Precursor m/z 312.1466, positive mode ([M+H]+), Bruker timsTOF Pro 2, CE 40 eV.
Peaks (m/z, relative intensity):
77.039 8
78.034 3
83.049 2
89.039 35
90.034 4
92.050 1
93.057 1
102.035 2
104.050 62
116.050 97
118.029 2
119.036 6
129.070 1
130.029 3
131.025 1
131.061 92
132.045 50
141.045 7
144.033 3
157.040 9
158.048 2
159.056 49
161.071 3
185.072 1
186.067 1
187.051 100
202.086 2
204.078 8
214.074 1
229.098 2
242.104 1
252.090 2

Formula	C16H17N5O2
Fragments	204.078 C10H10N3O2+; 187.051 C10H7N2O2+; 159.056 C9H7N2O+; 157.040 C9H5N2O+; 131.061 C8H7N2+
Smiles	CC(C)c1noc2nc(C3CC3)cc(C(=O)Nc3cc[nH]n3)c12
Name	6-cyclopropyl-3-(propan-2-yl)-N-(1H-pyrazol-3-yl)-[1,2]oxazolo[5,4-b]pyridine-4-carboxamide
